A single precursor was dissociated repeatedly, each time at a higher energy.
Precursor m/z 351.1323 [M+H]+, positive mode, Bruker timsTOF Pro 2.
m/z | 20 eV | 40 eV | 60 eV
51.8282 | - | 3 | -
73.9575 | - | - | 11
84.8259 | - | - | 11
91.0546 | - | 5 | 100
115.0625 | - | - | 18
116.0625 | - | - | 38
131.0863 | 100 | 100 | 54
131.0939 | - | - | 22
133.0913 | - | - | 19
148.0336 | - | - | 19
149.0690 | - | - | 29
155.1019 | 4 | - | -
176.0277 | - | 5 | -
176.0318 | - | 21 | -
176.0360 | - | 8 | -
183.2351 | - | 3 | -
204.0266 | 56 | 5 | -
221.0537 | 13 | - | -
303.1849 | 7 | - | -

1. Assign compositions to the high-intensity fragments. 221.0537 C8H8F3N2O2+; 204.0266 C8H5F3NO2+; 176.0318 C7H5F3NO+; 149.0690 C8H9N2O+; 116.0625 C9H8+; 91.0546 C7H7+
2. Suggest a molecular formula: C18H17F3N2O2
3. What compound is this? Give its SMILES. O=C(Cn1cc(C(F)(F)F)ccc1=O)NC1CCCc2ccccc21
